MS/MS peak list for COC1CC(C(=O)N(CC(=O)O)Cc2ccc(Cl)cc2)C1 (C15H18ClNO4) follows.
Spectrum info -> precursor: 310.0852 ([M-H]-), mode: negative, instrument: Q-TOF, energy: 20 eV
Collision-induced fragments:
125.016:96 127.076:37 149.016:25 180.022:22 198.032:28 209.073:21 216.058:12 234.069:24 248.084:14 251.072:11 266.095:38 310.085:100
CCS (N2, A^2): 189.9
